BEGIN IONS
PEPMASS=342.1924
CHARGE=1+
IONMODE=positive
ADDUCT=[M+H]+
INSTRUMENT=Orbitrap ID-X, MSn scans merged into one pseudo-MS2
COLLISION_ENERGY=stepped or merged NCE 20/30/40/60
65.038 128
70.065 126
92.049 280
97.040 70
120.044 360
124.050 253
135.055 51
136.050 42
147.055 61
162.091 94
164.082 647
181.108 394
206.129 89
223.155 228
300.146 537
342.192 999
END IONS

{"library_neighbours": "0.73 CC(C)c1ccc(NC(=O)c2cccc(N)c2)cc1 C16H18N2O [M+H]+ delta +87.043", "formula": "C18H23N5O2", "neutral_losses": "C3H6 (propene) to 300.146", "diagnostic_ions": "70.065 = pyrrolinium (proline/pyrrolidine immonium)", "smiles": "c1ncccc1CC(=O)NC1CCN(c2nccnc2OCCC)C1", "name": "N-[1-(3-PROPOXYPYRAZIN-2-YL)PYRROLIDIN-3-YL]-2-(PYRIDIN-3-YL)ACETAMIDE"}
